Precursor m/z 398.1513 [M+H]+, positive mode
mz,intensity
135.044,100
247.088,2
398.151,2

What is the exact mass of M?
397.1438
Q: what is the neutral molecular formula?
C21H20FN3O4
Q: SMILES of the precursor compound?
CCCOc1cn(-c2ccc(F)cc2)nc1C(=O)NCc1ccc2c(c1)OCO2
Which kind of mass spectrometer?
Orbitrap ID-X
Which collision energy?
NCE 20%
